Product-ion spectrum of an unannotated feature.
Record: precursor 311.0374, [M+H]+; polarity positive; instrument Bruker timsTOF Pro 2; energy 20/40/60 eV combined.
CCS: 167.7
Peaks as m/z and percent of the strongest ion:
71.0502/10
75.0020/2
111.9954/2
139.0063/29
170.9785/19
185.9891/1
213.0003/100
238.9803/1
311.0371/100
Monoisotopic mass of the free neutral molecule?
310.0291
State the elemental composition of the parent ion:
C12H12ClN4O2S+
Peak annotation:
71.0502 C4H7O+
Note: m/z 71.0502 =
C4H7O+
Precursor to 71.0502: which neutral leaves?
C8H5ClN4OS
From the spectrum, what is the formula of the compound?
C12H11ClN4O2S
double_bond_equivalents:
9
Which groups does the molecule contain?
amide; pyridine; aryl chloride
Structure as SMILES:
O=C(Nc1nc(-c2ncccc2Cl)ns1)C1CCCO1
